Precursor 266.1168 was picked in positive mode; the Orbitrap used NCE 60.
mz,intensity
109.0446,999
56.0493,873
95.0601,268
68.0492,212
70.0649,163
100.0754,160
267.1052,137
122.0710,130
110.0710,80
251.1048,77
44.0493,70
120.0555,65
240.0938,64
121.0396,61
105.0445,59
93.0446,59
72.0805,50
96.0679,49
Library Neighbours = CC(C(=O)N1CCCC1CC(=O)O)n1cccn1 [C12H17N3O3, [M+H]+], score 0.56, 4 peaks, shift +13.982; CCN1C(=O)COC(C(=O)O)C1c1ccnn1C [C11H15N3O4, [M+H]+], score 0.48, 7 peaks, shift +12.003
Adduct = [M]+
Neutral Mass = 266.1168
Candidate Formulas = C12H15FN4O2 (-2.1 ppm), C15H14N4O (+2.2 ppm), C7H18N6O3S (+4.7 ppm); 10 CHNOPSFCl formulas within 5 ppm
Formula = C15H14N4O
Fragments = 121.0396 C6H5N2O+; 120.0555 C6H6N3+; 110.0710 C5H8N3+; 105.0445 C6H5N2+; 95.0601 C5H7N2+
